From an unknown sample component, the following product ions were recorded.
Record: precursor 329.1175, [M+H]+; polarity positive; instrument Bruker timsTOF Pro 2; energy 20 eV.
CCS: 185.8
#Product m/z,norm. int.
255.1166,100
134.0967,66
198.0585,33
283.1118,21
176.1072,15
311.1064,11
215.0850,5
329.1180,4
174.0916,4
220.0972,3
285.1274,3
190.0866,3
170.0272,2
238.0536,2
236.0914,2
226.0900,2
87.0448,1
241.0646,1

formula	C14H20N2O5S
rdbe	6
groups	carboxylic acid; amide; sulfonamide; benzene ring
smiles	CCNS(=O)(=O)c1ccc(CNC(=O)C(C)(C)C(=O)O)cc1
